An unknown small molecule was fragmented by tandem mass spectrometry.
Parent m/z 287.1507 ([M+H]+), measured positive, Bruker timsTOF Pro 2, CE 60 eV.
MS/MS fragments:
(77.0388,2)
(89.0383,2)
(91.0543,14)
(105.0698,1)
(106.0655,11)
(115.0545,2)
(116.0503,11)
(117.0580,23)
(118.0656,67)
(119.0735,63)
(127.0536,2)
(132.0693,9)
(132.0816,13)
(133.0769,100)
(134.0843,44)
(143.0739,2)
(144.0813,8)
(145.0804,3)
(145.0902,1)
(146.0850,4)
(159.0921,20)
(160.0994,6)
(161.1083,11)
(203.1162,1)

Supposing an [M+H]+ ion, M works out to 287.1507 - 1.0073 = 286.1434 Da.
Exam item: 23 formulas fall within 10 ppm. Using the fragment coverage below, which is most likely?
C15H18N4O2 +1.6 ppm, 99%
C12H19FN4O3 -2.4 ppm, 89%
C8H15FN10O +7.0 ppm, 99%
Rather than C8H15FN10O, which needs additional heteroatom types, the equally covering C15H18N4O2 is selected (+1.6 ppm, RDBE 9).
Fragment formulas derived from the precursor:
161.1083 C10H13N2+, loss of C5H6N2O2
159.0921 C10H11N2+, loss of C5H8N2O2
134.0843 C8H10N2+, loss of C7H9N2O2
133.0769 C8H9N2+, loss of C7H10N2O2
132.0816 C9H10N+, loss of C6H9N3O2
119.0735 C8H9N+, loss of C7H10N3O2
118.0656 C8H8N+, loss of C7H11N3O2
117.0580 C8H7N+, loss of C7H12N3O2
91.0543 C7H7+, loss of C8H12N4O2; benzyl/tropylium
Cleavage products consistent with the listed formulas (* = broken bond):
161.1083 *C(C)Nc1ccc2c(c1)CCN2*
159.0921 *C(C)Nc1ccc2c(c1)CCN2*
134.0843 *Nc1ccc2c(c1)CCN2*
133.0769 *Nc1ccc2c(c1)CCN2*
Verdict: CC(=O)N1CCc2cc(NC(C)c3nc(C)no3)ccc21 (formula C15H18N4O2).
Stereochemistry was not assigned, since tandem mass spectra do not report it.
